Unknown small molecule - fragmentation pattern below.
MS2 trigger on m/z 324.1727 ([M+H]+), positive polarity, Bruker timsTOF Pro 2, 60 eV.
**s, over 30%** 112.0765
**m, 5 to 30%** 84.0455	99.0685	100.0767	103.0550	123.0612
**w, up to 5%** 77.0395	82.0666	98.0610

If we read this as [M+H]+, the neutral should be 324.1727 - 1.0073 = 323.1654 Da.
Mass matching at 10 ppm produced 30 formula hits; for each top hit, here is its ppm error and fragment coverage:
C13H23F2N3O4 -0.7 ppm, 100%
C16H22FN3O3 +2.8 ppm, 100%
C9H19F2N9O2 +7.6 ppm, 100%
C11H20F3N7O -8.4 ppm, 100%
Coverage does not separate C16H22FN3O3 from C13H23F2N3O4; the formula is C16H22FN3O3 (+2.8 ppm, RDBE 7).
Fragment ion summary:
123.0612 C8H8F+, loss of C8H15N3O3
112.0765 C6H10NO+, loss of C10H13FN2O2
100.0767 C5H10NO+, loss of C11H13FN2O2; methylene-morpholinium
99.0685 C5H9NO+, loss of C11H14FN2O2
84.0455 C4H6NO+, loss of C12H17FN2O2
82.0666 C5H8N+, loss of C11H15FN2O3
Annotation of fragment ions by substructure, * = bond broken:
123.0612 *Cc1ccc(C)c(F)c1
112.0765 *CN1CCOC(C)C1*
100.0767 *C1C(C)OCCN1*
99.0685 *C1C(C)OCCN1*
The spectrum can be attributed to (2R,3S)-4-({[(3-fluoro-4-methylphenyl)methyl]carbamoyl}methyl)-2-methylmorpholine-3-carboxamide, C16H22FN3O3, Cc1ccc(CNC(=O)CN2CCOC(C)C2C(N)=O)cc1F.
